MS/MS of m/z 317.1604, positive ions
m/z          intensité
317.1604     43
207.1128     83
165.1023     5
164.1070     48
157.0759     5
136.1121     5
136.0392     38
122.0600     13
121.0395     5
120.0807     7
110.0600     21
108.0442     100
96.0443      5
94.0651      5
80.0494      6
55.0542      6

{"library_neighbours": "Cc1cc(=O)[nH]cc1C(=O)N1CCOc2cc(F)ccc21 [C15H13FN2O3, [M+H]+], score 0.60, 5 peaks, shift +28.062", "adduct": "[M+H]+", "candidate_formulas": "C16H20N4O3 (-1.3 ppm), C11H20F4N4O2 (+2.8 ppm), C15H24O7 (+2.9 ppm); 20 CHNOPSFCl formulas within 5 ppm", "formula": "C16H20N4O3", "precursor_ion": "C16H21N4O3+", "smiles": "CC(C)C(NC(=O)c1cccc(=O)n1C)c1nc(C2CC2)no1", "instrument": "Orbitrap ID-X, MSn scans merged into one pseudo-MS2", "collision_energy": "NCE 20/30/40/60 merged"}
